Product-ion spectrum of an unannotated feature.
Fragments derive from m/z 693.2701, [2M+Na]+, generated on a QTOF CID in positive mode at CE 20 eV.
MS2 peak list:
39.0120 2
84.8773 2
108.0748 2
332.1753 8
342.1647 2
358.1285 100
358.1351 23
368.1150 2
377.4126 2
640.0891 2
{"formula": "C17H22ClN3O2", "name": "(2S,3S)-1-[(3-chloro-4-methoxyphenyl)methyl]-2-methyl-3-(5-methyl-1,3,4-oxadiazol-2-yl)piperidine", "smiles": "COc1ccc(CN2CCCC(c3nnc(C)o3)C2C)cc1Cl"}
